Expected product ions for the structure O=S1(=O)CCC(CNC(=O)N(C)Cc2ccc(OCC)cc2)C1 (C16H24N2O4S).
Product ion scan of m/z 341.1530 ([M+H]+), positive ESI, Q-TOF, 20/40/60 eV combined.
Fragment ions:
MZ:77.0386, i:86, ion:C6H5+; MZ:107.0494, i:999, ion:C7H7O+; MZ:133.0323, i:68, ion:C5H9O2S+; MZ:135.0810, i:638, ion:C9H11O+; MZ:176.0381, i:99, ion:C6H10NO3S+; MZ:219.0806, i:136
CCS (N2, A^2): 180.9
